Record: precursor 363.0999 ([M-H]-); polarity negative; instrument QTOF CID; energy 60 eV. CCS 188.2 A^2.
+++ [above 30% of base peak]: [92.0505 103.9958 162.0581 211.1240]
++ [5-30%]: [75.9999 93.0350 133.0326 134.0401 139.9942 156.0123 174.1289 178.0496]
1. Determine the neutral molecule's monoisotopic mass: 364.1068
2. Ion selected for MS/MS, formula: C15H18F3N2O3S-
3. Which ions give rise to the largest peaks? 156.0123 C6H6NO2S-; 139.9942 C6H4O2S-; 133.0326 C5H9O2S-; 103.9958 C3F2NO-; 92.0505 C6H6N-
4. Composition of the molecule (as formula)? C15H19F3N2O3S
5. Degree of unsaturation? 6
6. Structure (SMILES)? O=C(NCC(F)(F)F)c1ccc(S(=O)(=O)NC2CCCCC2)cc1
